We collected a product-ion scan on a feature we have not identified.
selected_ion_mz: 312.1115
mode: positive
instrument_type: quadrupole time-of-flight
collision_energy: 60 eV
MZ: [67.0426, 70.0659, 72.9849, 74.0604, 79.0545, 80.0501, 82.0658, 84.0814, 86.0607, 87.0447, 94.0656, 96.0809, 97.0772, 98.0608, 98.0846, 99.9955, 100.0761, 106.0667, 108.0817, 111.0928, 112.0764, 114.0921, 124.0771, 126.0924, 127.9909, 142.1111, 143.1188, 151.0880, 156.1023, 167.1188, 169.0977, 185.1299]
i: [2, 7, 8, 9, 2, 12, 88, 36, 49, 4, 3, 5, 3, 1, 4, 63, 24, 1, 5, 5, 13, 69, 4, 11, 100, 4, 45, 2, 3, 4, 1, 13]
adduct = [M+H]+
formula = C14H18ClN3O3
name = 1-[6-(4-chloro-1H-pyrrole-2-carbonyl)-octahydro-2H-pyrido[4,3-b][1,4]oxazin-4-yl]ethan-1-one
smiles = CC(=O)N1CCOC2CCN(C(=O)c3cc(Cl)c[nH]3)CC21
